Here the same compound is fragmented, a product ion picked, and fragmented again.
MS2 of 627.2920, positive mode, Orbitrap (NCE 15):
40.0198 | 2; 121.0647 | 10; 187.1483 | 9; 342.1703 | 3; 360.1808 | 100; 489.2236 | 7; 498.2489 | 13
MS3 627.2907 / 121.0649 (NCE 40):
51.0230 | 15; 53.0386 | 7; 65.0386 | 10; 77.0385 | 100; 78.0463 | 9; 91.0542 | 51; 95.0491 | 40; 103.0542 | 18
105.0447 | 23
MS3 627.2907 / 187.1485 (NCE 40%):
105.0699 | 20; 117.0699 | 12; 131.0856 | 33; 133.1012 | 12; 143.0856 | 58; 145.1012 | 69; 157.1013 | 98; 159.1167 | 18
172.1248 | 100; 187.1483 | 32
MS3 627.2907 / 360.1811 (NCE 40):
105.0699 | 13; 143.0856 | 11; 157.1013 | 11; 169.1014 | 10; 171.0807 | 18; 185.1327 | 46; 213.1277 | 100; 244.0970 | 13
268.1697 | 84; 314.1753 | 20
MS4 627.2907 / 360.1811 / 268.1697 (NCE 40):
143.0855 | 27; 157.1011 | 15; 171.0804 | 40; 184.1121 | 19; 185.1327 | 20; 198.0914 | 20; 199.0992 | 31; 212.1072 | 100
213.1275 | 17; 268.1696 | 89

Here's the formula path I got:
C33H43N2O10+, minus C25H34N2O9 gives C8H9O+
C33H43N2O10+, minus C19H24N2O10 gives C14H19+
C33H43N2O10+, minus C13H17NO5 gives C20H26NO5+
{"adduct": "[M+H-H2O]+", "formula": "C33H44N2O11", "smiles": "CC=CC=CC=CC(=O)OC1C(NC(CCC(=O)O)C(=O)O)C2=C(C(=O)N(C(CCC(=O)O)C(=O)O)C2)C2(C)CCCC(C)(C)C12"}
